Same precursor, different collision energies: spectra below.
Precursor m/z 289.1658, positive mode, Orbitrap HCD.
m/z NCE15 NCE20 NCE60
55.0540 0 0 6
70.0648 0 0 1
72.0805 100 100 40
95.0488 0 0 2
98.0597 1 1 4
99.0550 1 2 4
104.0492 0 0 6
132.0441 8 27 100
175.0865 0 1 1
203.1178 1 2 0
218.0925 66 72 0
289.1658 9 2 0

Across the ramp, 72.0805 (C4H10N+) is the base peak at the low end and 132.0441 (C8H6NO+) at the high end.
Which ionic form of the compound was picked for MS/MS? [M+H]+. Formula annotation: C15H20N4O2. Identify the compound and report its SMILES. O=C1NCCN1Cc1ccccc1NC(=O)N1CCCC1.
